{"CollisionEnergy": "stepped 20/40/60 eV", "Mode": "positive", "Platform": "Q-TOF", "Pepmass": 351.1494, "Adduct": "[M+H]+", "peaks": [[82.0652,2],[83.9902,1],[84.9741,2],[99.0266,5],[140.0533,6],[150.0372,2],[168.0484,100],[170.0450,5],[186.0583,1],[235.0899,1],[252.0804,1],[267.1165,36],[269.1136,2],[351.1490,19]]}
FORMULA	C16H22N4O3S
SMILES	COC1CC(c2nnc(C)o2)N(C(=O)c2csc(CC(C)C)n2)C1
